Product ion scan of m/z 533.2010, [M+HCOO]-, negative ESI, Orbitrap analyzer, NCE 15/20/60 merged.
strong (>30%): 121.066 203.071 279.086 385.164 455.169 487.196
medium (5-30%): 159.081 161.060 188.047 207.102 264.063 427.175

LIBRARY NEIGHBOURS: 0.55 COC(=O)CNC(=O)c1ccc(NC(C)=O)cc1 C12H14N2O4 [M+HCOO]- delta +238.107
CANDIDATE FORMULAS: C20H28ClF3N8O (+0.3 ppm), C26H32O9 (-3.8 ppm), C16H29N10O6P (+3.9 ppm), C20H38FO8PS (+3.9 ppm), C13H30F5N8O4P (-4.1 ppm); 141 CHNOPSFCl formulas within 5 ppm
FORMULA: C26H32O9
CLASS: Steroid lactones
GROUPS: ester; lactone; ketone; alcohol; methoxy
SMILES: C=C1CC2(O)C3(C)CCC(=O)C(C)(C)C3=C(O)C(=O)C2(C)C2C(=O)OC(C)(C(=O)OC)C(=O)C12C
NAME: Terretonin
REPORTED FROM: Aspergillus terreus
